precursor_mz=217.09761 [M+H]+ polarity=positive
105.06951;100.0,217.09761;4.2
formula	C12H12N2O2
groups	carboxylic acid, benzene ring, pyrazole
smiles	Cc1cccc(Cn2cc(C(=O)O)cn2)c1
name	1-(3-methylbenzyl)-1H-pyrazole-4-carboxylic acid
instrument	Orbitrap ID-X
collision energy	NCE 15
